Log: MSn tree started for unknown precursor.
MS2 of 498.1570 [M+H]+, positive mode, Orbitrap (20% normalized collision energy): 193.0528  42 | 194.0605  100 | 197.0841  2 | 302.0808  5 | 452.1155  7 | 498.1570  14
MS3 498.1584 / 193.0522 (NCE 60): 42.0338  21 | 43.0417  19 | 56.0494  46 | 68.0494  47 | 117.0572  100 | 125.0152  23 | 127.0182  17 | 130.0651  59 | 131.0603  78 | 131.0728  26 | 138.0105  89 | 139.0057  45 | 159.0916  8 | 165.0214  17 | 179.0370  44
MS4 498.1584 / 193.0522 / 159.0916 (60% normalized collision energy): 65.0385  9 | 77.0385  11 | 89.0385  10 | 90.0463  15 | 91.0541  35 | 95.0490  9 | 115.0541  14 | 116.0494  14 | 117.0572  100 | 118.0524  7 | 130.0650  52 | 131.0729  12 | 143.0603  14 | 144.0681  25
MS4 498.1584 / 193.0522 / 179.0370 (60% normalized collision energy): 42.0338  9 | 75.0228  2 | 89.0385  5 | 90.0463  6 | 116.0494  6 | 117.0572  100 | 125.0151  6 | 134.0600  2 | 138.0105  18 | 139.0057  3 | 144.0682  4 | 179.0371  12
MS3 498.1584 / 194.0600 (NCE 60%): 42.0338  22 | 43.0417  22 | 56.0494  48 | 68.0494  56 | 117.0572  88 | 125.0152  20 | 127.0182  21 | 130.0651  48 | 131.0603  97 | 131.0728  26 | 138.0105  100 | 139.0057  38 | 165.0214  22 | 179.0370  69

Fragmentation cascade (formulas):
C21H29ClN5O5S+, minus C11H19N3O5S gives C10H10ClN2+, minus CH2 gives C9H8ClN2+
{"formula": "C21H28ClN5O5S", "smiles": "n1c(S(=O)(=O)N2CCN(c3ccccc3Cl)CC2)c(C(=O)NCC(=O)OCC)cn1CCC", "name": "ETHYL 2-[(3-{[4-(2-CHLOROPHENYL)PIPERAZIN-1-YL]SULFONYL}-1-PROPYL-1H-PYRAZOL-4-YL)FORMAMIDO]ACETATE"}
